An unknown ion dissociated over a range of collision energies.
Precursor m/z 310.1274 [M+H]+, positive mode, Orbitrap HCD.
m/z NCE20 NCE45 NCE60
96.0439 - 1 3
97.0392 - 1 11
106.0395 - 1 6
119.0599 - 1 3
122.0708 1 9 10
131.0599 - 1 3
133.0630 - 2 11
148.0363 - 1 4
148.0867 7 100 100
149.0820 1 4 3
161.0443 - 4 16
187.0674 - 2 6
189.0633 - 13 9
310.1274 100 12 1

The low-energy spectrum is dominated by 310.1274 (C14H15F3N5+), the high-energy spectrum by 148.0867 (C8H10N3+).
formula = C14H14F3N5
smiles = FC(F)(F)c1cc(N2CCN(c3ncccn3)CC2)ccn1
